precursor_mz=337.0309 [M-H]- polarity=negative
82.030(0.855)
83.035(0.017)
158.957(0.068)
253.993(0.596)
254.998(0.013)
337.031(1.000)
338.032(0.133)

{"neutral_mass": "338.0378", "formula": "C13H15BrN4O2", "fragments": "253.993 C9H9BrN3O-; 158.957 C4H4BrN2-; 82.030 C4H4NO-", "smiles": "Cc1cc(C2CCCN2C(=O)c2[nH]nc(C)c2Br)no1", "instrument": "Bruker timsTOF Pro 2", "collision_energy": "20 eV", "ccs": "169.5"}
